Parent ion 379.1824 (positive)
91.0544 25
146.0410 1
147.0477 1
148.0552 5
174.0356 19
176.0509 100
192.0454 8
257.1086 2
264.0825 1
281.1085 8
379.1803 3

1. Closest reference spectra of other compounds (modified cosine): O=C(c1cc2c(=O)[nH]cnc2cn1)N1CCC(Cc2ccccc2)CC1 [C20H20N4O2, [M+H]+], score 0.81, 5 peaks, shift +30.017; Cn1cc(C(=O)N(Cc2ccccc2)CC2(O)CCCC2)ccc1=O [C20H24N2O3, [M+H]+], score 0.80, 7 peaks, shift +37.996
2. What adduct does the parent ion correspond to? [M+H]+
3. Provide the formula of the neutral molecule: C23H23FN2O2
4. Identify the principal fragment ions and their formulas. 281.1085 C17H14FN2O+, 176.0509 C10H7FNO+, 174.0356 C10H5FNO+, 148.0552 C9H7FN+, 91.0544 C7H7+
5. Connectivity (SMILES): O=C(c1ccc(F)c2ccncc12)N(Cc1ccccc1)C(CO)C1CCC1
6. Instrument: Bruker timsTOF Pro 2
7. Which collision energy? 40 eV
8. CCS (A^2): 187.0
